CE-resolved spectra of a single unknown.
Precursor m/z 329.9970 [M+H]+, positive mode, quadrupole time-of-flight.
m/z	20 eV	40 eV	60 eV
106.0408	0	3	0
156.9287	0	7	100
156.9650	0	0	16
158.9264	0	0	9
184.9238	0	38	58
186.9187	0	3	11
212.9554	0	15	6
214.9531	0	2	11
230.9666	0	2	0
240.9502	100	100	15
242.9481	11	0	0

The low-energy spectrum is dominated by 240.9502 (C9H6BrO3+), the high-energy spectrum by 156.9287 (C5H2BrO+).
{"fragments": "240.9502 C9H6BrO3+, 212.9554 C8H6BrO2+, 184.9238 C6H2BrO2+, 156.9650 C6H6Br+, 156.9287 C5H2BrO+", "formula": "C12H12BrNO5", "smiles": "C1COc2cc(C(=O)NC(C)C(=O)O)cc(Br)c2O1"}
